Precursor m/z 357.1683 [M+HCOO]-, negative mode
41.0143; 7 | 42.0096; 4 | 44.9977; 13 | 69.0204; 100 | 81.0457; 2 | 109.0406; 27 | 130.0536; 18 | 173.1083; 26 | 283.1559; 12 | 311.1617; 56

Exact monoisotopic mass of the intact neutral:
312.1699
What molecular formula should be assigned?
C16H20N6O
Peak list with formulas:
311.1617 C16H19N6O-; 173.1083 C11H13N2-; 130.0536 C8H6N2-; 69.0204 CHN4-
Determine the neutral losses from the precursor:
CH2O2 (formic acid from the adduct) to 311.1617
Putative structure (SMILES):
C(CC(=O)Nc1cccc2c1ccn2C(C)C)Cn1cnnn1
Instrument:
Orbitrap ID-X, MSn scans merged into one pseudo-MS2
CE:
NCE 15/20/40/60 merged
